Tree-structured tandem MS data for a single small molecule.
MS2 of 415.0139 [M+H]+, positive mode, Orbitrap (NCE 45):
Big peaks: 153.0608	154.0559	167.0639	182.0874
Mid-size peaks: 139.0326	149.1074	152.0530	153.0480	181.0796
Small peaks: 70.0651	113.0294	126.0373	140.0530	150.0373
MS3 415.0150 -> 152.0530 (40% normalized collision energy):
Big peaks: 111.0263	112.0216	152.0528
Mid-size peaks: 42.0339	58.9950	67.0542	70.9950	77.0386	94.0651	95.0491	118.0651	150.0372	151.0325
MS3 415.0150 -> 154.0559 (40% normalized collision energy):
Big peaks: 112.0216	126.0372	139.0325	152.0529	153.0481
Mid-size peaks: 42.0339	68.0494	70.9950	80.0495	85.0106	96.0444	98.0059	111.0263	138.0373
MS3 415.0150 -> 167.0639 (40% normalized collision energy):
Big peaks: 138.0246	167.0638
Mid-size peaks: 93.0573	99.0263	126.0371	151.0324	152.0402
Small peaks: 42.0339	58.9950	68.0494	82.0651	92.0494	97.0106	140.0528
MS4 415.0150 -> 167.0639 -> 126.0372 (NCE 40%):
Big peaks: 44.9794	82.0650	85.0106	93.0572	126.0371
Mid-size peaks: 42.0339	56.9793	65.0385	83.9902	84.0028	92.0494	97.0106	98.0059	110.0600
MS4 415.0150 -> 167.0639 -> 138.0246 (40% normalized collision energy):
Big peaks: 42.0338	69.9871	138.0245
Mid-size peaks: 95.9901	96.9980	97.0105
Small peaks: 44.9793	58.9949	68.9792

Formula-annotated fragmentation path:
C16H20BrN2O2S2+ -(C8H10BrNO2S)-> C8H10NS+
C16H20BrN2O2S2+ -(C9H10BrO2S)-> C7H10N2S+
C16H20BrN2O2S2+ -(C8H9BrO2S)-> C8H11N2S+ -(C2H3N)-> C6H8NS+
C16H20BrN2O2S2+ -(C8H9BrO2S)-> C8H11N2S+ -(C2H5)-> C6H6N2S+
Q: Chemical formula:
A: C16H19BrN2O2S2
Q: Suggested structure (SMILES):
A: C1(N(C)S(=O)(=O)c2cc(C)ccc2Br)CCCc2nc(C)sc21
